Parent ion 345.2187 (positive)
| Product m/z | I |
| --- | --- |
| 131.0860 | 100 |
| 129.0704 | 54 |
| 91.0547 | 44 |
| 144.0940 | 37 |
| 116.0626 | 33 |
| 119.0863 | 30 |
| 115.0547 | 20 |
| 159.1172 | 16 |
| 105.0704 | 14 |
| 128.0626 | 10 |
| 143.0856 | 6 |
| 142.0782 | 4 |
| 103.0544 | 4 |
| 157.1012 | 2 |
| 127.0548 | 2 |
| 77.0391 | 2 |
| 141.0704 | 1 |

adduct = [M+H]+
formula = C20H28N2O3
fragments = 131.0860 C10H11+, 129.0704 C10H9+, 91.0547 C7H7+
smiles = COC(=O)N1CCCN(C(=O)C2(c3cc(C)cc(C)c3)CCC2)CC1
instrument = Bruker timsTOF Pro 2
collision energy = 60 eV
